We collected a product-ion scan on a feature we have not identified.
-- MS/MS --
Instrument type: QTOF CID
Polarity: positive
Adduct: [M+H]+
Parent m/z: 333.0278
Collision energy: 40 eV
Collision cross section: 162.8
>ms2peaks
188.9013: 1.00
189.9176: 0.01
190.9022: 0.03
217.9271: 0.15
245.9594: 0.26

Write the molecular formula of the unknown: C12H17BrN2O2S. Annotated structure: O=C(NCCCN1CCOCC1)c1sccc1Br. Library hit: 3-bromo-N-[3-(morpholin-4-yl)propyl]thiophene-2-carboxamide.
